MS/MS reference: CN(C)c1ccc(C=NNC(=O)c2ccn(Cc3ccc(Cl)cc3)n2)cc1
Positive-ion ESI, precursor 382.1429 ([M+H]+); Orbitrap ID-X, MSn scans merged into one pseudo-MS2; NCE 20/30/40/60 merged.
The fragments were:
mass/charge: 42.034 89.038 95.049 104.049 105.057 120.081 125.015 131.060 145.076 147.092 219.032 382.143
I: 0.10 0.18 0.15 0.13 0.11 0.16 0.74 0.25 0.12 1.00 0.16 0.14
ion: [C2H4N+] [C7H5+] - [C7H6N+] [C7H7N+] [C8H10N+] [C7H6Cl+] [C8H7N2+] [C9H9N2+] [C9H11N2+] [C11H8ClN2O+] [C20H21ClN5O+]
